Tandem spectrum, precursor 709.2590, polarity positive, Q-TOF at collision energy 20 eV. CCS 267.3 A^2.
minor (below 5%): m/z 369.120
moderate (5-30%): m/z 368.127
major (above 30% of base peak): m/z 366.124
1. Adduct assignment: [2M+Na]+
2. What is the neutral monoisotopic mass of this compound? 343.1354
3. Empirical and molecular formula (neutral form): C18H21N3O2S
4. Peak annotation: 366.124 C18H21N3NaO2S+
